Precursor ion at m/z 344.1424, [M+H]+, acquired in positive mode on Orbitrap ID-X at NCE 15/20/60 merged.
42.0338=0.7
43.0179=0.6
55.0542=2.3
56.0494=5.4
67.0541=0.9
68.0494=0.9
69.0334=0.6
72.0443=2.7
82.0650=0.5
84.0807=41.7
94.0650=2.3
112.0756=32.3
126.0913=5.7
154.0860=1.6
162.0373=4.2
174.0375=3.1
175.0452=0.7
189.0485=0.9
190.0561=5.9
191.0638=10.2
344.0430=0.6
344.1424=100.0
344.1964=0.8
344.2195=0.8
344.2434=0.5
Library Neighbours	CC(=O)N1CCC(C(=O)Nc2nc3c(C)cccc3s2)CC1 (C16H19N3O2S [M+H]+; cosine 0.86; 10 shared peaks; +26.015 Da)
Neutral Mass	343.1354
Formula	C18H21N3O2S
Diagnostic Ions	84.0807 = tetrahydropyridinium (piperidine type)
Rdbe	10
Smiles	CC(=O)N1CCC(C(=O)NCc2ccnc(-c3cccs3)c2)CC1
